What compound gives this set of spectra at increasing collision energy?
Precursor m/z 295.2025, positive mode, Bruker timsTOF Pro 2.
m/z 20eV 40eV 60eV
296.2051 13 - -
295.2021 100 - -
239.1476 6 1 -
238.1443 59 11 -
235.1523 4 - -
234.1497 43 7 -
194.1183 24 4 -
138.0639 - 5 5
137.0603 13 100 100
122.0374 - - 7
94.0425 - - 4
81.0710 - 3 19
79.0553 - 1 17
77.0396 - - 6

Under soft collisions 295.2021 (C16H27N2O3+) leads; under hard collisions 137.0603 (C8H9O2+) leads.
Adduct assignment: [M+H]+. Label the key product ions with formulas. 238.1443 C13H20NO3+, 234.1497 C14H20NO2+, 194.1183 C11H16NO2+, 137.0603 C8H9O2+, 81.0710 C6H9+, 79.0553 C6H7+. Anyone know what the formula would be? C16H26N2O3. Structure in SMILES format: CCc1oc(C(=O)N2CC(C)N(CCO)C(C)C2)cc1C.
